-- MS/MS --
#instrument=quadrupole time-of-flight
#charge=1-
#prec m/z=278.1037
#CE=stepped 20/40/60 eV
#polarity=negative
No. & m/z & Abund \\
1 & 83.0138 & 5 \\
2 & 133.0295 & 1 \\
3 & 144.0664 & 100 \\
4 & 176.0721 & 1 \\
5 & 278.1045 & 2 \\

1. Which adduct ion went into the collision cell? [M-H]-
2. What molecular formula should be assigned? C14H17NO5
3. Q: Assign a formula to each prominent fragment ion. 144.0664 C6H10NO3-, 83.0138 C4H3O2-
4. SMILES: O=C(O)CC1COCCN1C(=O)Cc1ccc(O)cc1
